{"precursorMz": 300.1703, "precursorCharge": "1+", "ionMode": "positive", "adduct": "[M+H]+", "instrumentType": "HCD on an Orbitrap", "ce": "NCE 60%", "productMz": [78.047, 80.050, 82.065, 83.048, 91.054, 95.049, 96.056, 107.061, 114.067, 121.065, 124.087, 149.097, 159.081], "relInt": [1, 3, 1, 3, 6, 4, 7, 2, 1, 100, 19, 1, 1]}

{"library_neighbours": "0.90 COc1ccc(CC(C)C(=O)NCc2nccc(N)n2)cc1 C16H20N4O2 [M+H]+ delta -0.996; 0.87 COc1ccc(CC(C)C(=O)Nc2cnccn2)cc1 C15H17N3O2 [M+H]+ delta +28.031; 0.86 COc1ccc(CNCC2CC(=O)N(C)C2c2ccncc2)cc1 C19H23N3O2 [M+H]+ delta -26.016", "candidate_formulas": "C9H25N5O4S (+1.0 ppm), C17H21N3O2 (-1.2 ppm), C8H23FN7O2P (-1.6 ppm), C12H22ClN7 (+1.7 ppm), C12H21F4N3O (+3.2 ppm); 11 CHNOPSFCl formulas within 5 ppm", "formula": "C17H21N3O2", "fragments": "124.087 C6H10N3+; 121.065 C8H9O+; 96.056 C4H6N3+", "smiles": "COc1ccc(CC(C)C(=O)Nc2cc(C3CC3)[nH]n2)cc1"}
